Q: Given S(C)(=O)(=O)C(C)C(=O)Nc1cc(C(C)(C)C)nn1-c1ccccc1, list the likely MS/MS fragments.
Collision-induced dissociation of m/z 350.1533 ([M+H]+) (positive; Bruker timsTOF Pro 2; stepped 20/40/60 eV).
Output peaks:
| m/z | rel. int. | ion |
|---|---|---|
| 350.1546 | 100 | C17H24N3O3S+ |
| 271.1679 | 10 | C16H21N3O+ |
| 214.1344 | 9 | C13H16N3+ |
| 200.1185 | 6 | C12H14N3+ |
| 166.0981 | 22 | C8H12N3O+ |
| 139.1108 | 50 |  |
| 124.0871 | 49 |  |
| 105.0698 | 8 |  |
CCS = 185.7
